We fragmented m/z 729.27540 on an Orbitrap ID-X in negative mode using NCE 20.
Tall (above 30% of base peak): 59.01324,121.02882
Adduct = [M-H]-
Neutral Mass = 730.2837
Formula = C37H46O15
Fragments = 121.02882 C7H5O2-, 59.01324 C2H3O2-
Class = Organic acids and derivatives / Carboxylic acids and derivatives
Groups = ester; ketone; alcohol; benzene ring
Smiles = C=C1C(OC(C)=O)C(OC(=O)c2ccccc2)C(OC(C)=O)C(C)(C)C2OC(O)(C(C)C2=O)C2(OC(C)=O)CC(C)C(OC(C)=O)C2C1OC(C)=O
Name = Kansuinin A
